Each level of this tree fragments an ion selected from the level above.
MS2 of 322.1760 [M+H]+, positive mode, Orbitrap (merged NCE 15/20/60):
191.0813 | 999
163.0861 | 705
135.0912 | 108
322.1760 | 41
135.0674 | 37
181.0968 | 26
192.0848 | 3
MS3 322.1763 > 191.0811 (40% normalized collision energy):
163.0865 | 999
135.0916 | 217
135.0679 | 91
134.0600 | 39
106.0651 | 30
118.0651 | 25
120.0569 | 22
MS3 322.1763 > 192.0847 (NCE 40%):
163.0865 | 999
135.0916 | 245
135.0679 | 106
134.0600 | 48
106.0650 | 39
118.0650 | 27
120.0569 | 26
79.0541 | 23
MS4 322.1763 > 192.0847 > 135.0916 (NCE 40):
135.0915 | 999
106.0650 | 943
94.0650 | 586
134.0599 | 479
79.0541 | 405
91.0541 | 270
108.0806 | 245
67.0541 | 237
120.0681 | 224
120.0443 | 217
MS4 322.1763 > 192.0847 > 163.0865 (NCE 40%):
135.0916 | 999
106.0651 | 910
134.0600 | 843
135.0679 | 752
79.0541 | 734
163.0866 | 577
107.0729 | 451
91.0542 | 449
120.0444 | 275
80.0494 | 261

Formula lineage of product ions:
C16H24N3O4+ -(C6H13NO2)-> C10H11N2O2+
Anyone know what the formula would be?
C16H23N3O4
Molecular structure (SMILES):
CC(C)CC(NC(=O)Cn1nc2c(cc1=O)CCCC2)C(=O)O
